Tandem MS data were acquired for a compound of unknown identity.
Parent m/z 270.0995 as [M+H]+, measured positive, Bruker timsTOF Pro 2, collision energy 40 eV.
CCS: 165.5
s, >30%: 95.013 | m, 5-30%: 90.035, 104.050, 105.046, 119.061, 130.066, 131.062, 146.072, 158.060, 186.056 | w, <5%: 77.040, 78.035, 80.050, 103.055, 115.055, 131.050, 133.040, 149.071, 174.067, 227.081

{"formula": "C13H11N5O2", "smiles": "Cc1nnnn1-c1cccc(NC(=O)c2ccco2)c1", "name": "N-[3-(5-methyl-1H-1,2,3,4-tetrazol-1-yl)phenyl]furan-2-carboxamide"}
